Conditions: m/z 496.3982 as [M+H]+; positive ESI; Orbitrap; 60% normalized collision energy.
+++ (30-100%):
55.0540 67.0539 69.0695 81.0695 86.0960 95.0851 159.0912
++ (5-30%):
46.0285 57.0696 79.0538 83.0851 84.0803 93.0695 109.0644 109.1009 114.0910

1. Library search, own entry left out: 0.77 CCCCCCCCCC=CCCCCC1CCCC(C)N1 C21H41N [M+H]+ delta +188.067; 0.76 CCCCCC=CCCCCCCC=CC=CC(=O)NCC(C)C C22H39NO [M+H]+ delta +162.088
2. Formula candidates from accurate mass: C22H50FN7O4 (+0.2 ppm), C29H53NO5 (-2.9 ppm), C30H51F2NO2 (+4.3 ppm); 14 CHNOPSFCl formulas within 5 ppm
3. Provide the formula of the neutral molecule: C29H53NO5
4. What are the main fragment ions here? 114.0910 C6H12NO+, 95.0851 C7H11+, 86.0960 C5H12N+, 81.0695 C6H9+, 69.0695 C5H9+, 67.0539 C5H7+, 55.0540 C4H7+, 46.0285 CH4NO+
5. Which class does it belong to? Carboxylic acids and derivatives / Amino acids, peptides, and analogues
6. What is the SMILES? CCCCCCCCCCCC(CC1OC(=O)C1CCCCCC)OC(=O)C(CC(C)C)NC=O
7. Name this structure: orlistat
